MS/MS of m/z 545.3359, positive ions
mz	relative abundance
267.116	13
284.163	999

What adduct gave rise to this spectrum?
[2M+Na]+
Elemental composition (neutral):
C16H23NO2
State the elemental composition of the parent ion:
C32H46N2NaO4+
Instrument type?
Bruker timsTOF Pro 2
Energy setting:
stepped 20/40/60 eV
Collision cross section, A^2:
233.3
